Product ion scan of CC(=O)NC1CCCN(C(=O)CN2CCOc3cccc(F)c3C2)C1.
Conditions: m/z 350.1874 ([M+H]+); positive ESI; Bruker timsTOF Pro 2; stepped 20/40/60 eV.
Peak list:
mz,intensity,formula
123.061,11,C8H8F+
151.056,6,C9H8FO+
153.071,5,C9H10FO+
180.082,100,C10H11FNO+
350.188,44,C18H25FN3O3+
